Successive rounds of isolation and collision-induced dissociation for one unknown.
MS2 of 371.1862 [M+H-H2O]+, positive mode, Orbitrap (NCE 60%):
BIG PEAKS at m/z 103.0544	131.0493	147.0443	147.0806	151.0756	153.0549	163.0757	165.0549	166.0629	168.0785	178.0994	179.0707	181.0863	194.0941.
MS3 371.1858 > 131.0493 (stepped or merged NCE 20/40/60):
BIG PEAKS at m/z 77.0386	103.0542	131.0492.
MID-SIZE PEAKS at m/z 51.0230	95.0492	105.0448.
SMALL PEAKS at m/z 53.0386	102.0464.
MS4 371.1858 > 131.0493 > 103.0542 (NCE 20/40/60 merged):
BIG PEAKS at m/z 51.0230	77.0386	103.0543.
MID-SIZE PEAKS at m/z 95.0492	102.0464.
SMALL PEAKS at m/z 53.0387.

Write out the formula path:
C22H27O5+ -(C13H20O4)-> C9H7O+ -(CO)-> C8H7+
- Formula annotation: C22H28O6
- Translate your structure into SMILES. COc1cc(C=CCO)ccc1OC(C)Cc1cc(OC)c(OC)c(OC)c1
